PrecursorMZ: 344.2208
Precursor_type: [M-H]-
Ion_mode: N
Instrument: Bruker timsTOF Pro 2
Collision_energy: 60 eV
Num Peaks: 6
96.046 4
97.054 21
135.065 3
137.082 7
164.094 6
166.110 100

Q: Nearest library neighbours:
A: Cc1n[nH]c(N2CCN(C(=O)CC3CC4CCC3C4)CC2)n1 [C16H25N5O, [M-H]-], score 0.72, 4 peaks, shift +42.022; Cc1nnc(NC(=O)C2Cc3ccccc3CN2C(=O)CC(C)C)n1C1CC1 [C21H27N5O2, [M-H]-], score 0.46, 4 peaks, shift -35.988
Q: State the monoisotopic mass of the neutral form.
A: 345.2277
Q: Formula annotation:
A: C17H27N7O
Q: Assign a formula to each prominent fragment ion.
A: 166.110 C7H12N5-, 164.094 C7H10N5-, 137.082 C6H9N4-
Q: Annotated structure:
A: CCC(CC)n1ncc(C(=O)N2CCCC(c3n[nH]c(N)n3)C2)c1C
